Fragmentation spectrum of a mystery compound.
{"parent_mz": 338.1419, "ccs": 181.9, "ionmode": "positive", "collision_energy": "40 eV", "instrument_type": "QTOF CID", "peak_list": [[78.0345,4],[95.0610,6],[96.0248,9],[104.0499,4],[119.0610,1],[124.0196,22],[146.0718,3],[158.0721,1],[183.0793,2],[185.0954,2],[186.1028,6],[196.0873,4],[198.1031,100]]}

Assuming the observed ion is [M+H]+, M is 338.1419 - 1.0073 = 337.1346 Da.
10 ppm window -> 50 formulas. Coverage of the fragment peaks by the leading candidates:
C15H17F2N5O2 -1.2 ppm, 100%
C18H16FN5O +2.2 ppm, 100%
C16H21FN3O2P -2.7 ppm, 100%
C13H19N7O2S +7.5 ppm, 100%
C18H16FN5O and C15H17F2N5O2 explain the fragments about equally well. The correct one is C18H16FN5O (+2.2 ppm, RDBE 13).
Fragment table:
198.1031 C12H12N3+, loss of C6H5FN2O
196.0873 C12H10N3+, loss of C6H7FN2O
186.1028 C11H12N3+, loss of C7H5FN2O
124.0196 C6H3FNO+, loss of C12H14N4
96.0248 C5H3FN+, loss of C13H14N4O
The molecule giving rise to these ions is O=C(c1cncc(F)c1)N1CCCC1c1nc(-c2ccccc2)n[nH]1 (C18H16FN5O).
